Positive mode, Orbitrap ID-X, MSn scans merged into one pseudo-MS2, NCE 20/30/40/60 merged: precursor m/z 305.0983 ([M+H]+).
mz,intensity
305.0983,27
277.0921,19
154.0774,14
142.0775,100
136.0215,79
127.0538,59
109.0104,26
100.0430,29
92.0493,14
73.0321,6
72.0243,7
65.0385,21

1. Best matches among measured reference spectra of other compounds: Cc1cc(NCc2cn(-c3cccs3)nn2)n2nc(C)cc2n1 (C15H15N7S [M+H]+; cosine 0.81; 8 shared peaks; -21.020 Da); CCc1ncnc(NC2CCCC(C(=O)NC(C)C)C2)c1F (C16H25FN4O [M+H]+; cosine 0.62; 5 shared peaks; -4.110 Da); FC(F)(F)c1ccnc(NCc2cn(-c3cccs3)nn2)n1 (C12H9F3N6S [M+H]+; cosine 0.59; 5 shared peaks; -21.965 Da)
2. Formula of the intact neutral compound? C13H13FN6S
3. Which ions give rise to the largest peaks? 154.0774 C7H9FN3+; 142.0775 C6H9FN3+; 92.0493 C6H6N+
4. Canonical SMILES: CCc1ncnc(NCc2cn(-c3cccs3)nn2)c1F
